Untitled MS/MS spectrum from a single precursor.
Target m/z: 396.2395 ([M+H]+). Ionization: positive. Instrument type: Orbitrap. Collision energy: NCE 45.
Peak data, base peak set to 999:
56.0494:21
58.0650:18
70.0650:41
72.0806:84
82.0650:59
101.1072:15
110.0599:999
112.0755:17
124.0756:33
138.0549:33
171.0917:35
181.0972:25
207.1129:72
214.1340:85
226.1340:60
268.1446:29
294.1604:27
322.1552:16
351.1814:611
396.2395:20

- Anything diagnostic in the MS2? 70.0650 = pyrrolinium (proline/pyrrolidine immonium)
- So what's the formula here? C22H29N5O2
- Double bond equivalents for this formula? 11
- What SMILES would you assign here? CN(C)CCN1CC(C(=O)N2CCN(c3ccnc4ccccc34)CC2)CC1=O
